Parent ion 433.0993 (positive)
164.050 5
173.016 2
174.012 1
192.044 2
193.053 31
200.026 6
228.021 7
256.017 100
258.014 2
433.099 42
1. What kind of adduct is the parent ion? [M+H]+
2. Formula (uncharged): C21H21ClN2O4S
3. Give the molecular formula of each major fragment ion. 256.017 C14H7ClNO2+; 228.021 C13H7ClNO+; 200.026 C12H7ClN+
4. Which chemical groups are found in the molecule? amide; sulfone; nitrile; benzene ring; piperidine; aryl chloride
5. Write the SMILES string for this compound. CS(=O)(=O)CC1CCCN(C(=O)c2cccc(Oc3cccc(Cl)c3C#N)c2)C1
6. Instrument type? Bruker timsTOF Pro 2
7. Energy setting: 20/40/60 eV combined
8. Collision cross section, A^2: 197.2
